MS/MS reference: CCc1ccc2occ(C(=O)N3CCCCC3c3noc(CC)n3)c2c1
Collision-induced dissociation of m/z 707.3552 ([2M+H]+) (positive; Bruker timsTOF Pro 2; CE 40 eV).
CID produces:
164.1202|4 = C9H14N3+
173.0601|79 = C11H9O2+
256.1341|72 = C16H18NO2+
298.1547|5 = C17H20N3O2+
354.1812|100 = C20H24N3O3+
